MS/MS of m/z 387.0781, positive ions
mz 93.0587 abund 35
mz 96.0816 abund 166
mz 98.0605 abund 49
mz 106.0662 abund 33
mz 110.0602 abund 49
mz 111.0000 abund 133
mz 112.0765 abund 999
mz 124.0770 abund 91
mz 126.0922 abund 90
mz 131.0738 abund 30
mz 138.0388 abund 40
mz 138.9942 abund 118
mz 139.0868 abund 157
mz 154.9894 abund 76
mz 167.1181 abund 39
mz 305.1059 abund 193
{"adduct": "[M+H]+", "formula": "C16H19ClN2O5S", "fragments": "154.9894 C7H4ClO2+; 139.0868 C7H11N2O+; 138.9942 C7H4ClO+; 126.0922 C7H12NO+; 124.0770 C7H10NO+; 112.0765 C6H10NO+; 111.0000 C6H4Cl+; 96.0816 C6H10N+", "smiles": "CN1CCC2(CCN(S(=O)(=O)c3ccc(C(=O)O)c(Cl)c3)CC2)C1=O", "instrument": "Bruker timsTOF Pro 2", "collision_energy": "60 eV", "ccs": "186.1"}
